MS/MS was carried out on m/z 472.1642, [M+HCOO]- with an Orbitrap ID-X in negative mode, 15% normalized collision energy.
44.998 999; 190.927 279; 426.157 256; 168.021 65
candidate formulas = C23H26ClN3O3 (-0.6 ppm), C20H30Cl2F3NO (+0.8 ppm), C13H26FN7O6S (+2.5 ppm); 75 CHNOPSFCl formulas within 5 ppm
formula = C23H26ClN3O3
neutral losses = CH2O2 (formic acid from the adduct) to 426.157
class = Organoheterocyclic compounds > Benzoxazines
groups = amide; urea; benzene ring; piperidine; aryl chloride
smiles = N1(C(=O)N2CCOc3ccc(Cl)cc32)CCC(C(=O)NC(C)c2ccccc2)CC1
name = 1-(6-CHLORO-3,4-DIHYDRO-2H-1,4-BENZOXAZINE-4-CARBONYL)-N-(1-PHENYLETHYL)PIPERIDINE-4-CARBOXAMIDE
